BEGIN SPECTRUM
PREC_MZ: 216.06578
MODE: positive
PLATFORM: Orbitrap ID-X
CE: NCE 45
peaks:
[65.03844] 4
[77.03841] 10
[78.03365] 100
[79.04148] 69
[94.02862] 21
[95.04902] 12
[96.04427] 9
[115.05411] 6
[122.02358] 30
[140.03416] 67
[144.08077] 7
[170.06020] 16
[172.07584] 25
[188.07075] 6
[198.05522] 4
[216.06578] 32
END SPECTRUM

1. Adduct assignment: [M+H]+
2. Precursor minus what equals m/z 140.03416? C6H4
3. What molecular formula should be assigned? C12H9NO3
4. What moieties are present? carboxylic acid, benzene ring, pyridine
5. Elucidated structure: O=C(O)c1ccncc1Oc1ccccc1
